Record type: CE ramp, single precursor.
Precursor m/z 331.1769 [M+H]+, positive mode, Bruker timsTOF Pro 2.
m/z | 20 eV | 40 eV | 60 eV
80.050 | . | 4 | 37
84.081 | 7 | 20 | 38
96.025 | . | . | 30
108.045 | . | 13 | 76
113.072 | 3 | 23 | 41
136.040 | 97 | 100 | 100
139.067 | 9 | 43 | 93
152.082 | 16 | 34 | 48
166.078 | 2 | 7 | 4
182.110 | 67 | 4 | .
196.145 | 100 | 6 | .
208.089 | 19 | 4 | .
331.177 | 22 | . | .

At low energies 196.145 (C10H18N3O+) dominates the spectrum; 136.040 (C7H6NO2+) does so at high energies.
1. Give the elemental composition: C17H22N4O3
2. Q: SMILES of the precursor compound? CCn1cc(OC2CCCC2NC(=O)c2ccc(O)nc2C)cn1
